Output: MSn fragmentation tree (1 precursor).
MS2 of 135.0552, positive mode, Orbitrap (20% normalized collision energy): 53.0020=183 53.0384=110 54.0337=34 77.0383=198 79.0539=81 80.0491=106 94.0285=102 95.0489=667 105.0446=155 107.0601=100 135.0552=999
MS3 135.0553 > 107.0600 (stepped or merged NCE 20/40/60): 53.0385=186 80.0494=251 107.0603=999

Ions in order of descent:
C7H7N2O+ -(CO)-> C6H7N2+
{"adduct": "[M+H-H2O]+", "formula": "C7H8N2O2", "smiles": "O=C(O)c1cc(C2CC2)[nH]n1"}
